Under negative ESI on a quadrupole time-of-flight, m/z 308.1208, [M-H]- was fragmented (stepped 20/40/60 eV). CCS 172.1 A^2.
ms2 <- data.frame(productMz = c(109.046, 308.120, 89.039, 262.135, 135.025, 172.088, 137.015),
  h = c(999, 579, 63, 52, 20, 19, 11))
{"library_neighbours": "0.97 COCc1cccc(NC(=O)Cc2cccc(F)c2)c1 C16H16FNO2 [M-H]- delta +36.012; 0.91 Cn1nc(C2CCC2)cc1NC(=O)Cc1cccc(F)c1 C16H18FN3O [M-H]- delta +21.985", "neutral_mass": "309.1277", "formula": "C18H16FN3O", "smiles": "N(C(=O)Cc1cccc(F)c1)c1c(C)cnn1-c1ccccc1"}
